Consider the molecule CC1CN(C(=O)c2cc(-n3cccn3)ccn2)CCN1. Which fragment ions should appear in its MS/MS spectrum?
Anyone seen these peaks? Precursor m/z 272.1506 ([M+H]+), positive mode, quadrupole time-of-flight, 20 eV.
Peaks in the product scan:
strong (>30%): 215.093 272.151 229.109
medium (5-30%): 254.140 144.056 172.051 171.067
weak (<5%): 211.097
Collision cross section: 162.5
